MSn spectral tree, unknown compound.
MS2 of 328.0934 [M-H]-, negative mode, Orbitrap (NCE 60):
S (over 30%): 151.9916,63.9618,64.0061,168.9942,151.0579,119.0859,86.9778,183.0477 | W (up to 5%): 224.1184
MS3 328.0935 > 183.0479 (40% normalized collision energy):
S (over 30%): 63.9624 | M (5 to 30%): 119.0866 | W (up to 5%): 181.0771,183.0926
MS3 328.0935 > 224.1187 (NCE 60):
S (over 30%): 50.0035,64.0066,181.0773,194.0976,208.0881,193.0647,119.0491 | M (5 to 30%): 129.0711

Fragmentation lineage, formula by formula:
C14H16F2N3O2S- -(C5H5F2N3)-> C9H11O2S-
1. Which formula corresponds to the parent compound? C14H17F2N3O2S
2. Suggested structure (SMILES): C(F)(F)c1n[nH]c(C)c1NS(=O)(=O)c1c(C)cc(C)cc1C
